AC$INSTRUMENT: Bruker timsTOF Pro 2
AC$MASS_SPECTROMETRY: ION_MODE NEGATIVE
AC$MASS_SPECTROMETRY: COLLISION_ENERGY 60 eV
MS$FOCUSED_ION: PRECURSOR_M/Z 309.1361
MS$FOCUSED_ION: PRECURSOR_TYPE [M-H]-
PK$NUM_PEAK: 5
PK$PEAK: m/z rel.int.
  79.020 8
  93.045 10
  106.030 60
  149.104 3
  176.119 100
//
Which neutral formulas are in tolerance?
C14H27FO2S2 (-0.9 ppm), C17H18N4O2 (+1.3 ppm), C9H19F5N4O2 (+1.8 ppm), C14H22ClF3N2 (+3.3 ppm), C16H23ClN2O2 (-4.6 ppm); 33 CHNOPSFCl formulas within 10 ppm
Determine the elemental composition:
C17H18N4O2
Q: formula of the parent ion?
C17H17N4O2-
The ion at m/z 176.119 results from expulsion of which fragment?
C7H3NO2
Groups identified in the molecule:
amide, nitrile, furan, pyrimidine
SMILES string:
Cc1oc(C#N)cc1C(=O)Nc1ncc2c(n1)CCC(C)(C)C2
Compound:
5-cyano-N-(6,6-dimethyl-5,6,7,8-tetrahydroquinazolin-2-yl)-2-methylfuran-3-carboxamide
